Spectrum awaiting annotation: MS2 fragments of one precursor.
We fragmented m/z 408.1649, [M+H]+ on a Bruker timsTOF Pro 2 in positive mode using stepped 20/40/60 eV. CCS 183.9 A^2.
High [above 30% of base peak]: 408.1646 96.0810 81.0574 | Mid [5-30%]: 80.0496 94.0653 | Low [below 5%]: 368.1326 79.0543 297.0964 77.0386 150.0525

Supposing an [M+H]+ ion, M works out to 408.1649 - 1.0073 = 407.1576 Da.
Accurate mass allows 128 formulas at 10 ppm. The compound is C19H20F3N5O2 (+1.8 ppm, 11 rings plus double bonds).
Assigned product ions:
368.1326 C16H17F3N5O2+, loss of C3H4
96.0810 C6H10N+, loss of C13H11F3N4O2
94.0653 C6H8N+, loss of C13H13F3N4O2
80.0496 C5H6N+, loss of C14H15F3N4O2
79.0543 C6H7+, loss of C13H14F3N5O2
Annotated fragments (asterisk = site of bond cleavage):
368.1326 *CN(C)CC(=O)N1CCC(c2nc(-c3ccccn3)no2)(C(F)(F)F)C1
96.0810 *CN(C)CCC#C
94.0653 *CN(C)CCC#C
Confirmed: C#CCCN(C)CC(=O)N1CCC(c2nc(-c3ccccn3)no2)(C(F)(F)F)C1 (C19H20F3N5O2).
